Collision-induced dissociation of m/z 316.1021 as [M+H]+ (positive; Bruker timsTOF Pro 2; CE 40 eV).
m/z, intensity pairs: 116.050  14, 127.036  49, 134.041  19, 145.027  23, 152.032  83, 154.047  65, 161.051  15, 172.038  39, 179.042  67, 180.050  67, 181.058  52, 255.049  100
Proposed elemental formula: C12H12F3N5O2
Top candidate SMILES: CCONC(=O)Nc1cn(-c2ccccc2C(F)(F)F)nn1
